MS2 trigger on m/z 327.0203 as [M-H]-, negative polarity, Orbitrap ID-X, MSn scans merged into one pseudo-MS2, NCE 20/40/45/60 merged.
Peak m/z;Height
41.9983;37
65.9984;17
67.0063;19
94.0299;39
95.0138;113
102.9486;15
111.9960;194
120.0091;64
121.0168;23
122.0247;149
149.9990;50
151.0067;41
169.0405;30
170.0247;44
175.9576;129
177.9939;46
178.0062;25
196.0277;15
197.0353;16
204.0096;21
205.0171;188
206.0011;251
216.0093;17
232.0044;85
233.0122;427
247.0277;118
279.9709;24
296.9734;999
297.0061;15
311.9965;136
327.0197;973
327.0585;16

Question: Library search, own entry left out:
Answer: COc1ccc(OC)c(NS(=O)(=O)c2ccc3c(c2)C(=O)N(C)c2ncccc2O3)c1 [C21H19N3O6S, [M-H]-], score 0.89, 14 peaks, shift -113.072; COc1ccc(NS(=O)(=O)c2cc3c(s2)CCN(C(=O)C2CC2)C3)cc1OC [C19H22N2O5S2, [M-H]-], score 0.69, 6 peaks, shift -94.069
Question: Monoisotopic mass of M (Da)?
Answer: 328.0285
Question: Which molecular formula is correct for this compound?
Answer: C13H13ClN2O4S
Question: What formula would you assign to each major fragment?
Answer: 311.9965 C12H9ClN2O4S-; 296.9734 C11H6ClN2O4S-; 111.9960 C5H3ClN-
Question: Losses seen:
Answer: CH3 (a methyl radical) to 311.9965
Question: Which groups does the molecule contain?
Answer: methoxy, aniline nitrogen, sulfonamide, benzene ring, pyridine, aryl chloride
Question: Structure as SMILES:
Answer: COc1ccc(OC)c(NS(=O)(=O)c2ccc(Cl)nc2)c1
Question: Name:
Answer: 6-chloro-N-(2,5-dimethoxyphenyl)-3-pyridinesulfonamide
